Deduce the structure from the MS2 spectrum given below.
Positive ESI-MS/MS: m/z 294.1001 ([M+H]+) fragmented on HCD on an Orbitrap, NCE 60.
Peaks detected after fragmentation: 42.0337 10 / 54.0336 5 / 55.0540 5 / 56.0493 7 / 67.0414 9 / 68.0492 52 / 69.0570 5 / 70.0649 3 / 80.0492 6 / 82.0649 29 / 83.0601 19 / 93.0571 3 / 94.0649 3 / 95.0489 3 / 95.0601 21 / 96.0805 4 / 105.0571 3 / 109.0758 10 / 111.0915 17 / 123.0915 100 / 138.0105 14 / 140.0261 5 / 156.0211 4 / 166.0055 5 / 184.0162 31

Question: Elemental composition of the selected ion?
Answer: C14H17ClN3O2+
Question: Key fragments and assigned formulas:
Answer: 184.0162 C8H7ClNO2+, 138.0105 C7H5ClN+, 123.0915 C7H11N2+, 111.0915 C6H11N2+, 109.0758 C6H9N2+, 95.0601 C5H7N2+, 83.0601 C4H7N2+, 80.0492 C5H6N+
Question: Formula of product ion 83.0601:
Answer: C4H7N2+
Question: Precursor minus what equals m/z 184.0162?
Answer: C6H10N2
Question: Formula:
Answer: C14H16ClN3O2
Question: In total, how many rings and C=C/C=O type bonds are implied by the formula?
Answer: 8
Question: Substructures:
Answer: carboxylic acid, aniline nitrogen, benzene ring, pyrazole, aryl chloride
Question: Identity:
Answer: 2-chloro-5-{[(3-ethyl-1-methyl-1H-pyrazol-4-yl)methyl]amino}benzoic acid
Question: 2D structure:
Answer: CCc1nn(C)cc1CNc1ccc(Cl)c(C(=O)O)c1
